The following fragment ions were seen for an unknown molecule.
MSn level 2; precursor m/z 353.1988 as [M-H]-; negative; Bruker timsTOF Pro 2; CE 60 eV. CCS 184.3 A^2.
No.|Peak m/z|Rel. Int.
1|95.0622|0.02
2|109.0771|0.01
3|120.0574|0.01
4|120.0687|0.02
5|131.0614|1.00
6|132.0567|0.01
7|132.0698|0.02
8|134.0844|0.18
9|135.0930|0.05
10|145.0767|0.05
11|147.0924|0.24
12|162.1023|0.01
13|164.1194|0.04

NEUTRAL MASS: 354.2056
PRECURSOR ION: C20H25N4O2-
FRAGMENTS: 147.0924 C9H11N2-, 145.0767 C9H9N2-, 135.0930 C8H11N2-, 134.0844 C8H10N2-, 131.0614 C8H7N2-
FORMULA: C20H26N4O2
RDBE: 10
GROUPS: amide; benzene ring; pyrrolidine; pyrazole
SMILES: C1CCC(c2c(C)n[nH]c2C)N1C(=O)CC(NC(C)=O)c1ccccc1
